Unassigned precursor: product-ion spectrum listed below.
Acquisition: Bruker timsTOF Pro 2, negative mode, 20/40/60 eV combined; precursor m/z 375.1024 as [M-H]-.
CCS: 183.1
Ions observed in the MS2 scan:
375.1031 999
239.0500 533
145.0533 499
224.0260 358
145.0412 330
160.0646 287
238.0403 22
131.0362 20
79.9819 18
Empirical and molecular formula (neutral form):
C18H20N2O5S
Report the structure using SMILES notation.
COc1ccc(CNS(=O)(=O)c2ccc3c(c2)CC(=O)N3C)cc1OC
